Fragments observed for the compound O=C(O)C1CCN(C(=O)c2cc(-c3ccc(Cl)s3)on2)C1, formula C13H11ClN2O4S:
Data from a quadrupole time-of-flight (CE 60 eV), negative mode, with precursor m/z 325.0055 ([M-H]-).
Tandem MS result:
masses: [66.000, 79.974, 80.981, 107.968, 116.958, 147.987]
heights: [100, 29, 71, 23, 37, 35]
Ion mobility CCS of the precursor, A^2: 175.6
